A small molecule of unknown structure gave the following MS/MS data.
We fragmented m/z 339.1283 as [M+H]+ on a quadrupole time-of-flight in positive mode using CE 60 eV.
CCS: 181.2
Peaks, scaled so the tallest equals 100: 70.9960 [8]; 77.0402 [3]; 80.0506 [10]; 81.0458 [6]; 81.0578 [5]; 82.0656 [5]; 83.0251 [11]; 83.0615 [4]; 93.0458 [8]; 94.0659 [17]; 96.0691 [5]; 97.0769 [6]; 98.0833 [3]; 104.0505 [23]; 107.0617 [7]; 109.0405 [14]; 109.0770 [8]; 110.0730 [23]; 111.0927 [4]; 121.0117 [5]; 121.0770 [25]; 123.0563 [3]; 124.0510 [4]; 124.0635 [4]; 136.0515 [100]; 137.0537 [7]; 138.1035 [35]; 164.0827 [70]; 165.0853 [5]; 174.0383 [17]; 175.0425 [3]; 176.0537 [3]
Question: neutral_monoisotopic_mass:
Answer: 338.1201
Question: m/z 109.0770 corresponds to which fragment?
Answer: C6H9N2+
Question: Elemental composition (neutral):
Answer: C18H18N4OS
Question: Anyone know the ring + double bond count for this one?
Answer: 12
Question: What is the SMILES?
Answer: c1(-c2nc(CC(=O)Nc3c4c(nn3C)CCC4)cs2)ccccc1
